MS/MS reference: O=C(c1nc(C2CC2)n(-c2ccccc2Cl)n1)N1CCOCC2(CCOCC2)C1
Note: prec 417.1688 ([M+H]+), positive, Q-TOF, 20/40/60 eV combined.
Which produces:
strong (> 30 %): 246.0446,417.1709 | medium (5–30 %): 151.0065,245.0599,264.0542,289.0863,307.0970 | weak (≤ 5 %): 99.0001,111.0001,139.0063,179.0014,290.0825,319.0969
Ion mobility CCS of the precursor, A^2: 198.3
